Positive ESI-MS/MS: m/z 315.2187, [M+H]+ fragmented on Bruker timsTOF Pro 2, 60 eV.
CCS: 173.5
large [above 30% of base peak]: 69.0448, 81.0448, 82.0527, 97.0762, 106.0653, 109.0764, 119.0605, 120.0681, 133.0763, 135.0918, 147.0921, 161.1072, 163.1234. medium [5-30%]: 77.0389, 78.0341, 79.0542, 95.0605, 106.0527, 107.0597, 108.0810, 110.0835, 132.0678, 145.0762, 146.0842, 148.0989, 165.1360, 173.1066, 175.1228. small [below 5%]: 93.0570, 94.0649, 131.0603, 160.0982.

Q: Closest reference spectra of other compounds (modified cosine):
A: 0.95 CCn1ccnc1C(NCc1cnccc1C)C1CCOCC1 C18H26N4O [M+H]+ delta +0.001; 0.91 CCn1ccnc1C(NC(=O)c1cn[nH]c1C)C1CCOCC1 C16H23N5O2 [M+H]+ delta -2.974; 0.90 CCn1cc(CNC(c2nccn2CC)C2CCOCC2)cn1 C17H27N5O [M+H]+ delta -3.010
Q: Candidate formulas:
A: C18H26N4O (+2.4 ppm), C16H31N2O2P (-2.8 ppm), C8H27FN10S (-3.4 ppm), C12H28F2N4O3 (-4.8 ppm); 13 CHNOPSFCl formulas within 10 ppm
Q: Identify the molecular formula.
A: C18H26N4O
Q: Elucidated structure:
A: CCn1ccnc1C(NCc1cccnc1C)C1CCOCC1
Q: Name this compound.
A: [(1-ethyl-1H-imidazol-2-yl)(oxan-4-yl)methyl][(2-methylpyridin-3-yl)methyl]amine
